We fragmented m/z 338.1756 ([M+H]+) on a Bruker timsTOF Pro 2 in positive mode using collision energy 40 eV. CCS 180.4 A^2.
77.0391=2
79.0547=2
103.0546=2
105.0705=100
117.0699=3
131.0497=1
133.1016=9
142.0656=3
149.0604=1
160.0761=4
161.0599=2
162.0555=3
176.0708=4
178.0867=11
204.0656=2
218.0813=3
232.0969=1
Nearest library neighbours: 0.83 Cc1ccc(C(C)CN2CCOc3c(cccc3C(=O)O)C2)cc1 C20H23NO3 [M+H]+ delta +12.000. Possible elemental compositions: C21H23NO3 (+1.6 ppm), C16H24ClN5O (+4.1 ppm), C11H24ClF4N5 (+8.0 ppm), C18H27NO3S (-8.4 ppm); 35 CHNOPSFCl formulas within 10 ppm. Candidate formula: C21H23NO3. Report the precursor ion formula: C21H24NO3+. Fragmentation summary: 178.0867 C10H12NO2+; 133.1016 C10H13+; 105.0705 C8H9+. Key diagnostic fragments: 77.0391 = phenyl. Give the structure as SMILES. Cc1ccc(CC(C)C(=O)N2CCc3ccc(C(=O)O)cc3C2)cc1.
